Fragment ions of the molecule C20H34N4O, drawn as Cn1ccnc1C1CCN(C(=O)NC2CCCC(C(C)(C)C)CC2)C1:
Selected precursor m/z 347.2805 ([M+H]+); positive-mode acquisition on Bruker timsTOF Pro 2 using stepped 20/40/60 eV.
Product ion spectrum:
High [>30%]: 152.119, 178.098, 347.281. Mid [5-30%]: 83.061, 95.061, 123.092, 133.077, 135.092.
CCS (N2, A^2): 195.1
